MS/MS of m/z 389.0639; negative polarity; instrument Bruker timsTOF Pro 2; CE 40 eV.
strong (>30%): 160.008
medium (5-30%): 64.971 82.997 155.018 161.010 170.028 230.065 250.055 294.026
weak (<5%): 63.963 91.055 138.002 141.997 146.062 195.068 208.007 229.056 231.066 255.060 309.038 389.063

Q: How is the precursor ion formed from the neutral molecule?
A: [M-H]-
Q: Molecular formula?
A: C18H18N2O4S2
Q: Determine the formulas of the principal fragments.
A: 250.055 C12H12NO3S-, 230.065 C13H12NOS-, 170.028 C7H8NO2S-, 160.008 C5H6NO3S-, 82.997 C4H3S-
Q: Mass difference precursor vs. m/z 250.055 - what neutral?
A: C6H5NOS
Q: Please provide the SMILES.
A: c1(C(=O)NCc2cccs2)cc(S(=O)(=O)NCc2ccco2)ccc1C
